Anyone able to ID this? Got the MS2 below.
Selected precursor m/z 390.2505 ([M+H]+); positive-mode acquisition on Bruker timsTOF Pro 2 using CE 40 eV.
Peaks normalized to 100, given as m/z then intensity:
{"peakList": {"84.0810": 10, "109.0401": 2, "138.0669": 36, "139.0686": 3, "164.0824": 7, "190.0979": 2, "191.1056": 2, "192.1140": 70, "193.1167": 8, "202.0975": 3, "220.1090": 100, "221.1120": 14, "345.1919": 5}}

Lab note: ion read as [M+H]+, so M = 390.2505 - 1.0073 = 389.2432 Da.
Got 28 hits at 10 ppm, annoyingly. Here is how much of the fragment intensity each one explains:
C20H31N5O3 +1.4 ppm, 95%
C17H32FN5O4 -1.6 ppm, 95%
C18H30F3N5O +7.7 ppm, 93%
C15H29F2N9O -7.9 ppm, 93%
Result: C20H31N5O3 (+1.4 ppm, RDBE 8). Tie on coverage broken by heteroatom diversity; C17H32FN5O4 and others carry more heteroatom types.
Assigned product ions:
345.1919 C18H25N4O3+, loss of dimethylamine or ethylamine (C2H7N)
220.1090 C11H14N3O2+, loss of C9H18N2O
192.1140 C10H14N3O+, loss of C10H18N2O2
164.0824 C8H10N3O+, loss of C12H22N2O2
138.0669 C6H8N3O+, loss of C14H24N2O2
84.0810 C5H10N+, loss of C15H22N4O3; tetrahydropyridinium (piperidine type)
Structural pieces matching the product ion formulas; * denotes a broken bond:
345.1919 *C(=O)CC1CCCCN1C(=O)C1CCN(c2nccc(OC)n2)CC1
220.1090 *C(=O)C1CCN(c2nccc(OC)n2)CC1
192.1140 *C1CCN(c2nccc(OC)n2)CC1
The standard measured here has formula C20H31N5O3 and structure CCNC(=O)CC1CCCCN1C(=O)C1CCN(c2nccc(OC)n2)CC1.
